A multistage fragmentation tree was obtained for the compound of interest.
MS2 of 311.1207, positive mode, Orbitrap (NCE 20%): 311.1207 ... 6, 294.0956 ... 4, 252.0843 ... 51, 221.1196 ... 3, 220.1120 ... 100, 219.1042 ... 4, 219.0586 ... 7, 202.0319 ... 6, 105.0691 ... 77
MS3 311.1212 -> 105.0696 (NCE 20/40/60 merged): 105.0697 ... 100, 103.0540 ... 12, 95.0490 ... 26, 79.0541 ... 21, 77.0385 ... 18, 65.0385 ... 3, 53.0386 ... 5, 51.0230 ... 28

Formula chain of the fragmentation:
C18H19N2OS+ -(C10H10N2OS)-> C8H9+
Adduct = [M+H]+
Formula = C18H18N2OS
Smiles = Cc1ccccc1Cn1cc(SCC(N)=O)c2ccccc21
